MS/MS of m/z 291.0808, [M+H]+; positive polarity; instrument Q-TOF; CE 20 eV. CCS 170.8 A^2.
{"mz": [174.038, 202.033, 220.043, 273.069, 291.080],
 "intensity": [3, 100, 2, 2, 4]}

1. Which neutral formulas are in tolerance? C14H14N2O3S (+3.5 ppm), C14H14F4S (-5.9 ppm), C9H21Cl2N2O2P (+6.0 ppm); 55 CHNOPSFCl formulas within 10 ppm
2. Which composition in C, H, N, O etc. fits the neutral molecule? C14H14N2O3S
3. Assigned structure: Cc1nc(-c2cccc(C(=O)NCCC(=O)O)c2)cs1
